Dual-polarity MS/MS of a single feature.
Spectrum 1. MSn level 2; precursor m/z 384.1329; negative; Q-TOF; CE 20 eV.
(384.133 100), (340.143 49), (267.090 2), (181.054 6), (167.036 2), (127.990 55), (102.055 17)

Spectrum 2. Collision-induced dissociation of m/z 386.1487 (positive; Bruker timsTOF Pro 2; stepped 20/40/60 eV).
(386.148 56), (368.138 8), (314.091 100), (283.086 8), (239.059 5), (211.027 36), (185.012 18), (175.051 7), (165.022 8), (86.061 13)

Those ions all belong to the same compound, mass 385.1402 from 384.1329 as [M-H]-; 385.1414 from 386.1487 as [M+H]+.
{"formula": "C17H24ClN3O5", "fragments": "from the [M+H]+ precursor, 368.138 C17H23ClN3O4+; 314.091 C13H17ClN3O4+; 211.027 C9H8ClN2O2+; 185.012 C7H6ClN2O2+; 86.061 C4H8NO+", "smiles": "CN(C)C(=O)COCC1CN(c2ncc(C(=O)O)cc2Cl)CC(C)(C)O1"}
